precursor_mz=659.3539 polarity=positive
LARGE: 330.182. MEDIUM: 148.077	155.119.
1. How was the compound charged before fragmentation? [2M+H]+
2. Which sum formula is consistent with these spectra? C18H23N3O3
3. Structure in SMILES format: O=C(C1NCCOc2ccccc21)N1CCC2(CCNC2=O)CC1
4. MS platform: Bruker timsTOF Pro 2
5. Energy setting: stepped 20/40/60 eV
6. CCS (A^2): 244.8
